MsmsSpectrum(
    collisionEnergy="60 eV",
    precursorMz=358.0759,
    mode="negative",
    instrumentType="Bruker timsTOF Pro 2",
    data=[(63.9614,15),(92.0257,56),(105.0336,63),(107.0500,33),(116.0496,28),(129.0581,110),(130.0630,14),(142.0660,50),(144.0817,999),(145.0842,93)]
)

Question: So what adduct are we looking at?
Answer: [M-H]-
Question: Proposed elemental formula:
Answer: C18H17NO5S
Question: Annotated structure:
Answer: COc1cc(S(=O)(=O)N2CC3(CC3)c3ccccc32)ccc1C(=O)O
Question: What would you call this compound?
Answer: 4-({1',2'-dihydrospiro[cyclopropane-1,3'-indol]-1'-yl}sulfonyl)-2-methoxybenzoic acid
